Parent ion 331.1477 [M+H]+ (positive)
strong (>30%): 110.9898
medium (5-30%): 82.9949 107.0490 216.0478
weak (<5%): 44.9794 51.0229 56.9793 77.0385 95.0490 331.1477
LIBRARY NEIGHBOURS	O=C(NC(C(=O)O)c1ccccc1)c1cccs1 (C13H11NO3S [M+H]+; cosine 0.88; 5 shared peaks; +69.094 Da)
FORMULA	C18H22N2O2S
PRECURSOR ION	C18H23N2O2S+
DIAGNOSTIC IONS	77.0385 = phenyl
NAME	N-{4-[(2,6-dimethylmorpholin-4-yl)methyl]phenyl}thiophene-2-carboxamide
SMILES	CC1CN(Cc2ccc(NC(=O)c3cccs3)cc2)CC(C)O1
INSTRUMENT	Orbitrap ID-X, MSn scans merged into one pseudo-MS2
COLLISION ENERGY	merged NCE 15/20/30/40/60
